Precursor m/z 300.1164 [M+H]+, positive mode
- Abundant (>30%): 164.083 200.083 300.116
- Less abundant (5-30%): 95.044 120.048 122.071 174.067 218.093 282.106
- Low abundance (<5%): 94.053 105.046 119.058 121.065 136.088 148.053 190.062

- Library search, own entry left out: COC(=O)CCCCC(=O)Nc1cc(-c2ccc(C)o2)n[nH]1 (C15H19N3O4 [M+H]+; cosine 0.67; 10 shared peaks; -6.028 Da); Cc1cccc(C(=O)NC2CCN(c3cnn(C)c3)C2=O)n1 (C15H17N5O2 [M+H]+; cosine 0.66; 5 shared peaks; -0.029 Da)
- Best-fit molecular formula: C13H15F2N3O3
- Fragment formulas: 282.106 C13H14F2N3O2+; 200.083 C8H11FN3O2+; 122.071 C6H8N3+
- Which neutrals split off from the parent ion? H2O (water) to 282.106
- Calc. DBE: 7
- Give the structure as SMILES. Cc1ccc(-c2cc(NC(=O)CCOCC(F)F)[nH]n2)o1
- Identity: 3-(2,2-difluoroethoxy)-N-[3-(5-methylfuran-2-yl)-1H-pyrazol-5-yl]propanamide
- Instrument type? Bruker timsTOF Pro 2
- Which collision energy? stepped 20/40/60 eV
- CCS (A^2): 166.9
